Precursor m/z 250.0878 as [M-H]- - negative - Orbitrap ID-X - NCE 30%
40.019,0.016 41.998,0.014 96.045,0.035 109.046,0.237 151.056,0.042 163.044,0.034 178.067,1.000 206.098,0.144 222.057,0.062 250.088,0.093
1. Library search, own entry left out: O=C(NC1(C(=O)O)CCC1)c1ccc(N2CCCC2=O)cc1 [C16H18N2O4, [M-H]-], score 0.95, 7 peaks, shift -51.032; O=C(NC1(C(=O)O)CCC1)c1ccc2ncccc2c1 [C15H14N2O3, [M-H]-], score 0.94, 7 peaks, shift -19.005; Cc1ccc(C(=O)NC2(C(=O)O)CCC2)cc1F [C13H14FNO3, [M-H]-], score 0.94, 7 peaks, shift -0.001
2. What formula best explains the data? C13H14FNO3
3. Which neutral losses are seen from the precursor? CO2 (carbon dioxide) to 206.098
4. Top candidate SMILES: Cc1cc(F)cc(C(=O)NC2(C(=O)O)CCC2)c1
